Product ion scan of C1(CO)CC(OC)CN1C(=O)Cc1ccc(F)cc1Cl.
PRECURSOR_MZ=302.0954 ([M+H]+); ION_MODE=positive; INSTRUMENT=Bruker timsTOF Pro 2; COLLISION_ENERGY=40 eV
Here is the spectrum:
idx	mass	Height
1	80.0503	3
2	82.0663	18
3	100.0765	12
4	107.0304	2
5	114.0918	13
6	132.1024	14
7	143.0065	100
